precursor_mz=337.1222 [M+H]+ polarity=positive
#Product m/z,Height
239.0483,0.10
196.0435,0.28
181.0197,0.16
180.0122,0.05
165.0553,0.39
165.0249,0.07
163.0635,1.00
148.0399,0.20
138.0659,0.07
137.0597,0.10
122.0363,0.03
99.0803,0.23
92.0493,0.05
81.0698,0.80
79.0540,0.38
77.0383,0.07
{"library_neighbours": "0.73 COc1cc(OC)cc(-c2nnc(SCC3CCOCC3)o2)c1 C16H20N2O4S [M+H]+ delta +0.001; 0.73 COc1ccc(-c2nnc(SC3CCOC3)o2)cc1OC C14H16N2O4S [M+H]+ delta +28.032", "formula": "C16H20N2O4S", "smiles": "COc1ccc(-c2nnc(SCC3CCCCO3)o2)cc1OC", "name": "2-(3,4-dimethoxyphenyl)-5-{[(oxan-2-yl)methyl]sulfanyl}-1,3,4-oxadiazole", "instrument": "Bruker timsTOF Pro 2", "collision_energy": "40 eV", "ccs": "181.7"}
